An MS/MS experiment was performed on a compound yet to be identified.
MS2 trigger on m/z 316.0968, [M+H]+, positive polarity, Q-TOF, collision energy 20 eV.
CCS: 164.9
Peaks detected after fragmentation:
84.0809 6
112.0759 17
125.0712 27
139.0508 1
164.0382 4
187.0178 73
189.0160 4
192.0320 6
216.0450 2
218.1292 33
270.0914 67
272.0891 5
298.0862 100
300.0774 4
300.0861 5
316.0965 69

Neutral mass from [M+H]+: 316.0968 - 1.0073 = 315.0895 Da.
Neutral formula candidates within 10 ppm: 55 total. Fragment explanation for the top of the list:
C10H11F2N7O3 +1.2 ppm, 86%
C12H17N3O5S +2.0 ppm, 94%
C10H19F2N3O2S2 +2.7 ppm, 86%
Assigned: C12H17N3O5S; ppm error +2.0; rings + double bonds 6.
Annotated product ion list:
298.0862 C12H16N3O4S+, loss of water (H2O)
270.0914 C11H16N3O3S+, loss of formic acid (or H2O + CO) (CH2O2)
192.0320 C6H10NO4S+, loss of C6H8N2O
187.0178 C6H7N2O3S+, loss of C6H11NO2
164.0382 C5H10NO3S+, loss of C7H8N2O2
125.0712 C6H9N2O+, loss of C6H9NO4S
112.0759 C6H10NO+, loss of C6H8N2O4S
84.0809 C5H10N+, loss of C7H8N2O5S; tetrahydropyridinium (piperidine type)
Which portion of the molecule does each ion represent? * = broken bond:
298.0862 *C(=O)C1CCCN(S(=O)(=O)c2cnn3c2OCCC3)C1
270.0914 *C1CCCN(S(=O)(=O)c2cnn3c2OCCC3)C1
192.0320 *S(=O)(=O)N1CCCC(C(=O)O)C1
187.0178 *S(=O)(=O)c1cnn2c1OCCC2
The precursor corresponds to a C12H17N3O5S species with structure O=C(O)C1CCCN(S(=O)(=O)c2cnn3c2OCCC3)C1.
